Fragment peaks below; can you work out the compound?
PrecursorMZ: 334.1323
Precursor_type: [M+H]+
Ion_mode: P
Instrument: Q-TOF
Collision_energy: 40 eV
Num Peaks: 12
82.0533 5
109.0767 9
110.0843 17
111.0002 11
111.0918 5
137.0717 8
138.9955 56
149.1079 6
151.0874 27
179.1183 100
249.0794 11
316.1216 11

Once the [M+H]+ adduct is accounted for, M = 334.1323 - 1.0073 = 333.1250 Da.
Taking C17H20ClN3O2 from the 59 candidates at 10 ppm (+1.9 ppm error, RDBE 9).
The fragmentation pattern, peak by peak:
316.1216 C17H19ClN3O+, loss of water (H2O)
179.1183 C10H15N2O+, loss of C7H6ClNO
151.0874 C8H11N2O+, loss of C9H10ClNO
138.9955 C7H4ClO+, loss of C10H17N3O
111.0002 C6H4Cl+, loss of C11H17N3O2
110.0843 C6H10N2+, loss of C11H11ClNO2
109.0767 C6H9N2+, loss of C11H12ClNO2
Parts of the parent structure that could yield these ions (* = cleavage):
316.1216 *CCCC(NC(=O)c1cccc(Cl)c1)C(*)c1nccn1CC
179.1183 *C1CCCOC1c1nccn1CC
138.9955 *C(=O)c1cccc(Cl)c1
111.0002 *c1cccc(Cl)c1
Identified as rac-3-chloro-N-[(2R,3R)-2-(1-ethyl-1H-imidazol-2-yl)oxan-3-yl]benzamide (C17H20ClN3O2); SMILES: CCn1ccnc1C1OCCCC1NC(=O)c1cccc(Cl)c1
